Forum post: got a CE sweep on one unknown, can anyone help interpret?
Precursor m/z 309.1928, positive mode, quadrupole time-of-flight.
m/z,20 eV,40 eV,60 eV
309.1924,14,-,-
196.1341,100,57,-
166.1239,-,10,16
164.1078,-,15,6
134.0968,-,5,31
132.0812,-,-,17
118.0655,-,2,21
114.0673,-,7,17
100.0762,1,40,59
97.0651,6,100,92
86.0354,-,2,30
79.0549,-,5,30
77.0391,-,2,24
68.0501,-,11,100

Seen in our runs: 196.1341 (C11H18NO2+) tops the low-energy scan, 68.0501 (C4H6N+) tops the high-energy scan.
adduct	[M+H]+
fragments	196.1341 C11H18NO2+; 166.1239 C10H16NO+; 164.1078 C10H14NO+; 134.0968 C9H12N+; 132.0812 C9H10N+; 118.0655 C8H8N+; 114.0673 C4H8N3O+; 100.0762 C5H10NO+
formula	C15H24N4O3
smiles	CCn1c(C2CC(OC)CN2CC2=CCCOC2)n[nH]c1=O
